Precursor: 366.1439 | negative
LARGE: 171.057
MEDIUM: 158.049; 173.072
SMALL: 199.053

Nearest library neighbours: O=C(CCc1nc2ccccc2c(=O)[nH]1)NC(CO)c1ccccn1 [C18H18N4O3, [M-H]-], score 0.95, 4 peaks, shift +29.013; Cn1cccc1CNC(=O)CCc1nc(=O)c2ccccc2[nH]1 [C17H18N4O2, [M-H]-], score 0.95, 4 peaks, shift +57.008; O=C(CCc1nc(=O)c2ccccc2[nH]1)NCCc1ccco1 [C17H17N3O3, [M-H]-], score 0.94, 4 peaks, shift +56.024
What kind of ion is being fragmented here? [M-H]-
Neutral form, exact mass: 367.1508
Molecular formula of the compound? C18H20F3N3O2
Exercise: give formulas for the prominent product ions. 199.053 C11H7N2O2-, 173.072 C10H9N2O-, 171.057 C10H7N2O-, 158.049 C9H6N2O-
Detected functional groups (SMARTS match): amide, benzene ring, pyrimidine, trifluoromethyl
Annotated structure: c1(CCC(=O)NC2CCCC(C(F)(F)F)C2)nc2ccccc2c(=O)[nH]1
MS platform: Bruker timsTOF Pro 2
Which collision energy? 60 eV
Collision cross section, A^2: 185.1
